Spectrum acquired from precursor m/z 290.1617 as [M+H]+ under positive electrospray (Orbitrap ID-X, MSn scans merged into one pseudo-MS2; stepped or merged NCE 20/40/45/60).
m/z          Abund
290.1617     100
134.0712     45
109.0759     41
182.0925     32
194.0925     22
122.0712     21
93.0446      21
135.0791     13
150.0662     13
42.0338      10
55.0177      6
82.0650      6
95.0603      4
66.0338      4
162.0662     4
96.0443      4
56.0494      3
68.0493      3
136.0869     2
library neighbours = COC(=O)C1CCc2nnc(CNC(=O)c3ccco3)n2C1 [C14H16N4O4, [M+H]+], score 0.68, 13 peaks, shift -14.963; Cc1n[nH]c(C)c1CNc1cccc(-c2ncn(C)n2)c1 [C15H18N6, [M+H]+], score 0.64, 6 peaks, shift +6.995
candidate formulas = C14H19N5O2 (+1.9 ppm), C11H20FN5O3 (-2.1 ppm), C12H24N3O3P (-3.8 ppm); 8 CHNOPSFCl formulas within 5 ppm
formula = C14H19N5O2
smiles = COC(=O)C1CCc2nnc(Cn3nc(C)cc3C)n2C1
